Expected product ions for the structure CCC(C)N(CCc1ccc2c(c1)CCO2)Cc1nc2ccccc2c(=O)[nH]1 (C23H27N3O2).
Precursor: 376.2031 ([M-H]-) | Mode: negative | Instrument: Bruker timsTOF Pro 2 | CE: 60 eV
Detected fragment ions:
90.0375	9
137.1057	7
141.0462	5
144.0480	6
157.0415	16
158.0494	100
171.0451	7
186.0645	47
187.0602	4
274.1109	5
Ion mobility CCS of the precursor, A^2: 192.7
